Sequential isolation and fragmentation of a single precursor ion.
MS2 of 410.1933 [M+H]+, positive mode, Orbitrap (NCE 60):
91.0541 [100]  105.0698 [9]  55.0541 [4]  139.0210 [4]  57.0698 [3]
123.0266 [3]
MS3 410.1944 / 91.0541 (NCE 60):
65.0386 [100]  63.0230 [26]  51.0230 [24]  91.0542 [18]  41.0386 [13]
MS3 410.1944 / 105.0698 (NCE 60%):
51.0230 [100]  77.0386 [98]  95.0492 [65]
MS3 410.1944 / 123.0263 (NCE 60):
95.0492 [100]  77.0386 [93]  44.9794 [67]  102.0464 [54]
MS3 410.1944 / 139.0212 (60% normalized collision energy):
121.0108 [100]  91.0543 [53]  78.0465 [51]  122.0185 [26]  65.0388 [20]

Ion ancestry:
C20H32N3O2S2+, minus C13H25N3O2S2 gives C7H7+
C20H32N3O2S2+, minus C12H23N3O2S2 gives C8H9+
C20H32N3O2S2+, minus C13H25N3O2S gives C7H7S+
C20H32N3O2S2+, minus C13H25N3OS gives C7H7OS+
Question: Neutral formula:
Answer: C20H31N3O2S2
Question: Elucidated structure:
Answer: CCCCCCCCCCCCc1ccc(S(=O)(=O)Nc2nncs2)cc1
Question: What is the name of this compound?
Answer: 4-dodecyl-N-(1,3,4-thiadiazol-2-yl)benzenesulfonamide
